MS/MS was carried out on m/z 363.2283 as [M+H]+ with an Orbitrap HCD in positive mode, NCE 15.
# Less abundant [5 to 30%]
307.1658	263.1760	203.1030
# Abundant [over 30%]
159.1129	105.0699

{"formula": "C20H30N2O4", "precursor_ion": "C20H31N2O4+", "fragments": "307.1658 C16H23N2O4+; 159.1129 C7H15N2O2+; 105.0699 C8H9+", "smiles": "CCOC(=O)C1CN(C(=O)OC(C)(C)C)CC1NC(C)c1ccccc1"}
